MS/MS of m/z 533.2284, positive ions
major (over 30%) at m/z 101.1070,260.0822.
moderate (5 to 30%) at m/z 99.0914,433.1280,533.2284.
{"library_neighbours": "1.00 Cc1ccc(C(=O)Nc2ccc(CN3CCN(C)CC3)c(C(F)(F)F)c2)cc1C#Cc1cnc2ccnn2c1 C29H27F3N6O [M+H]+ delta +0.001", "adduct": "[M+H]+", "neutral_mass": "532.2198", "candidate_formulas": "C26H37ClN6S2 (+0.3 ppm), C29H30F2N6S (-1.8 ppm), C29H27F3N6O (+2.4 ppm), C14H32F4N8O9 (-3.2 ppm), C36H33FOS (-4.7 ppm); 206 CHNOPSFCl formulas within 5 ppm", "formula": "C29H27F3N6O", "smiles": "C1CN(Cc2ccc(NC(=O)c3ccc(C)c(C#Cc4cnc5[nH]ncc5c4)c3)cc2C(F)(F)F)CCN1C", "instrument": "Orbitrap ID-X", "collision_energy": "NCE 20%"}
